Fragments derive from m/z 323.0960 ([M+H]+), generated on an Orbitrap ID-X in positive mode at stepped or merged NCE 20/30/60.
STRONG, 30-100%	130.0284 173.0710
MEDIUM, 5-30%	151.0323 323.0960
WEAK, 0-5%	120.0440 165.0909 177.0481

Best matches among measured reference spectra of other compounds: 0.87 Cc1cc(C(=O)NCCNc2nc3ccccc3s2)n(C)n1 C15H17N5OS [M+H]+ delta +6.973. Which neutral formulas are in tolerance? C17H14N4OS (-0.3 ppm), C11H21F3O3S2 (+0.9 ppm), C11H19ClF4N2S (-2.0 ppm), C12H14F4N4S (+3.7 ppm), C15H21Cl2FO2 (-4.8 ppm); 35 CHNOPSFCl formulas within 5 ppm. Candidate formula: C17H14N4OS. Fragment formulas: 173.0710 C10H9N2O+, 151.0323 C7H7N2S+, 130.0284 C8H4NO+.
